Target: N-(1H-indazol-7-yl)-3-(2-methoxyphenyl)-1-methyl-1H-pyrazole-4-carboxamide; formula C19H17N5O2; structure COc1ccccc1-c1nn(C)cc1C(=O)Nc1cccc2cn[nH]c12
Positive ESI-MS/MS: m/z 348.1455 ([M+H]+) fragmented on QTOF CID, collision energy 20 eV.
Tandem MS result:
| m/e | I | assignment |
| :--- | :--- | :--- |
| 189.102 | 6 | C11H13N2O+ |
| 215.082 | 100 | C12H11N2O2+ |
| 348.146 | 20 | C19H18N5O2+ |
